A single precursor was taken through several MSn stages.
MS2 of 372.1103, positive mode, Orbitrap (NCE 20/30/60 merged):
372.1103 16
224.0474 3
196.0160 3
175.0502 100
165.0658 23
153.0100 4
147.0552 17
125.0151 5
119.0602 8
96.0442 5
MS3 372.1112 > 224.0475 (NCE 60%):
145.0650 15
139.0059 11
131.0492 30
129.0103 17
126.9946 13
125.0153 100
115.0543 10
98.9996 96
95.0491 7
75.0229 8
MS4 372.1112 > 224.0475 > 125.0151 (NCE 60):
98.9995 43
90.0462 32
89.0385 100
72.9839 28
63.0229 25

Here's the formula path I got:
C19H19ClN3O3+ -(C8H8N2O)-> C11H11ClNO2+ -(C4H5NO2)-> C7H6Cl+
Name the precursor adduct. [M+H]+
Which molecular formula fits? C19H18ClN3O3
Molecular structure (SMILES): Cn1c(=O)[nH]c2cc(C(=O)N3CCC(Oc4ccccc4Cl)C3)ccc21
